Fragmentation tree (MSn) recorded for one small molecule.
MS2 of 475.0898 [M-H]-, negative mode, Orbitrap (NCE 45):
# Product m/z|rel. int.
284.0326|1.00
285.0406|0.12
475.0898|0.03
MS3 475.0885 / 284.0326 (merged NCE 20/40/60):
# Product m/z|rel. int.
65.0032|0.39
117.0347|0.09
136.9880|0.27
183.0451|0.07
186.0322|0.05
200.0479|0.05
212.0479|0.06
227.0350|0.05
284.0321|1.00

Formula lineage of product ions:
C22H19O12-, minus C7H11O6 gives C15H8O6-
Q: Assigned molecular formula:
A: C22H20O12
Q: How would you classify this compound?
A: Phenylpropanoids and polyketides > Flavonoids
Q: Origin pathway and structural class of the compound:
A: Shikimates and Phenylpropanoids; Flavonoids
Q: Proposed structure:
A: COC(=O)C1OC(Oc2cc3oc(-c4ccc(O)cc4)cc(=O)c3c(O)c2O)C(O)C(O)C1O
Q: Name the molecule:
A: Scutellarin methylester
Q: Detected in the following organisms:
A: Scoparia dulcis
